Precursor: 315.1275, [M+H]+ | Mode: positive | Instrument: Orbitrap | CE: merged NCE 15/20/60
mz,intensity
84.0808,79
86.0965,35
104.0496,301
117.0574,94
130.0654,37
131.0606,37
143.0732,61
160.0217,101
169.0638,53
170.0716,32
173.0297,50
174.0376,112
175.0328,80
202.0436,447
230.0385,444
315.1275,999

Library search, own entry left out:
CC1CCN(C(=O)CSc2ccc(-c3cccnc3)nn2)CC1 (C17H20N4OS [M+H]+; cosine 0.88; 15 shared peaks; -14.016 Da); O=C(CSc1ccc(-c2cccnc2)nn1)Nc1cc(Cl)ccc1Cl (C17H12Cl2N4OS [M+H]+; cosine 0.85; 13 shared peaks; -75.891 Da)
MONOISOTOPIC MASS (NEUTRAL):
314.1201
Which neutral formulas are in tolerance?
C16H18N4OS (+0.3 ppm), C13H16F2N4O3 (+3.7 ppm), C14H25Cl2FO2 (-4.3 ppm), C15H22O5S (+4.5 ppm), C14H23N2O2PS (-5.0 ppm); 22 CHNOPSFCl formulas within 5 ppm
Which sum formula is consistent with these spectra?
C16H18N4OS
Precursor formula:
C16H19N4OS+
MS2 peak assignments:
230.0385 C11H8N3OS+, 202.0436 C10H8N3S+, 84.0808 C5H10N+
Neutral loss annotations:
C5H11N (piperidine) to 230.0385
Can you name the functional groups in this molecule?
amide, thioether, pyridine, piperidine
Candidate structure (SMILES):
O=C(CSc1ccc(-c2ccncc2)nn1)N1CCCCC1
